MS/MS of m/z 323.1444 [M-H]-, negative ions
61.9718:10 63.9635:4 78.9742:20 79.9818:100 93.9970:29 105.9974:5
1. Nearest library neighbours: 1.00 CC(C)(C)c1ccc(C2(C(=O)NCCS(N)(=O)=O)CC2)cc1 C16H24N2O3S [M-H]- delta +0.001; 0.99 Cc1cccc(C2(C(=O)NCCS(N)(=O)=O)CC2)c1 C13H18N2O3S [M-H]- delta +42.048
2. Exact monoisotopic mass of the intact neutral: 324.1508
3. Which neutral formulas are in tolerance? C16H21F5O (+1.3 ppm), C13H22F6O2 (-2.2 ppm), C16H24N2O3S (+2.8 ppm), C14H26F2N2S2 (+3.5 ppm), C13H20N6O4 (-9.0 ppm); 39 CHNOPSFCl formulas within 10 ppm
4. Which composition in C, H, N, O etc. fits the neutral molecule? C16H24N2O3S
5. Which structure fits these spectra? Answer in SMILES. CC(C)c1ccc(C2(C(=O)NCCS(N)(=O)=O)CCC2)cc1
6. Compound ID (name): 1-[4-(propan-2-yl)phenyl]-N-(2-sulfamoylethyl)cyclobutane-1-carboxamide
7. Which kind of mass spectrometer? Bruker timsTOF Pro 2
8. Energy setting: 40 eV
9. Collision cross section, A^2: 185.2
